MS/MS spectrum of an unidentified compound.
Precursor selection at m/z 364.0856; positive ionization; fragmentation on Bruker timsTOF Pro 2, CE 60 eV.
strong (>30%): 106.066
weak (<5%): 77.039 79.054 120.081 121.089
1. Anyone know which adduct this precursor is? [M+H]+
2. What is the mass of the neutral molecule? 363.0777
3. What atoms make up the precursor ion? C17H18NO6S+
4. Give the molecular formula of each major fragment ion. 121.089 C8H11N+; 106.066 C7H8N+; 77.039 C6H5+
5. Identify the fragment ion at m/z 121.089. C8H11N+
6. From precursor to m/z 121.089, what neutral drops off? C9H7O6S
7. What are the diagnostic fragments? 77.039 = phenyl
8. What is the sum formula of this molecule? C17H17NO6S
9. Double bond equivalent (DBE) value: 10
10. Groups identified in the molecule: carboxylic acid; aniline nitrogen; sulfonamide; benzene ring
11. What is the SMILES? CCN(c1ccccc1)S(=O)(=O)c1cc2c(c(C(=O)O)c1)OCCO2
